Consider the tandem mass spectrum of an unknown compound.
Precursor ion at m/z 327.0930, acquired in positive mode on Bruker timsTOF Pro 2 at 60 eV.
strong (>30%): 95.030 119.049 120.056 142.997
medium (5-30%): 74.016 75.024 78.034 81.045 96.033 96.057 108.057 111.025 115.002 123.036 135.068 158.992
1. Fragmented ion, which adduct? [M+H]+
2. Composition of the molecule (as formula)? C13H15FN4O3S
3. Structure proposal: COC1CC(c2ncn[nH]2)N(S(=O)(=O)c2ccccc2F)C1
4. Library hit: 5-[(2S,4R)-1-(2-fluorobenzenesulfonyl)-4-methoxypyrrolidin-2-yl]-1H-1,2,4-triazole
